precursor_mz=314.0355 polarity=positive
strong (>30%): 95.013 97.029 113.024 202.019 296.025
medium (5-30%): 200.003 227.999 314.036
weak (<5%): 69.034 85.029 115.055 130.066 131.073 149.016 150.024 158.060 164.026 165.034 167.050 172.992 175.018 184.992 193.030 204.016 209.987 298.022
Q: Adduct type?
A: [M+H]+
Q: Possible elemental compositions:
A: C10H8FN5O4S (+0.4 ppm), C7H12ClF4N3O2S (+2.3 ppm), C14H13Cl2NO3 (+3.1 ppm); 77 CHNOPSFCl formulas within 10 ppm
Q: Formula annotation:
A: C14H13Cl2NO3
Q: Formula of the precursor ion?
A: C14H14Cl2NO3+
Q: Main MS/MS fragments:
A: 296.025 C14H12Cl2NO2+, 113.024 C5H5O3+, 97.029 C5H5O2+
Q: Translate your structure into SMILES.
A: O=C(O)C1(C(=O)N2CCc3cc(Cl)cc(Cl)c3C2)CC1
Q: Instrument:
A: Bruker timsTOF Pro 2
Q: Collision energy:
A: stepped 20/40/60 eV
Q: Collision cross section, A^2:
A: 168.3
